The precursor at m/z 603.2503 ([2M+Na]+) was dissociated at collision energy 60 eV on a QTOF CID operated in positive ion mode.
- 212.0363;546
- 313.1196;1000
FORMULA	C12H22N2O4S
FRAGMENTS	212.0363 C7H11NNaO3S+
RDBE	3
SMILES	CC1COCCN1C(=O)NCC1CCCCS1(=O)=O
